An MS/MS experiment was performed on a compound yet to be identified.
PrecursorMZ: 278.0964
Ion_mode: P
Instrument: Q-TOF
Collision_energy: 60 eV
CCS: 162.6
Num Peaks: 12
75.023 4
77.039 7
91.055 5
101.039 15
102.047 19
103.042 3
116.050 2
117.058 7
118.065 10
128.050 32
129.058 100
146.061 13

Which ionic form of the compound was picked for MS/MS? [M+H]+. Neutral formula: C13H15N3O2S. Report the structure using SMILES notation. NC1CCN(S(=O)(=O)c2cccc3cnccc23)C1.
